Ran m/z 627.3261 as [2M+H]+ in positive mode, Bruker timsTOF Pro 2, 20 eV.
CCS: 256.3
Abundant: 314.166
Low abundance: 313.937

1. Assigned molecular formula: C18H20FN3O
2. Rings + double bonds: 10
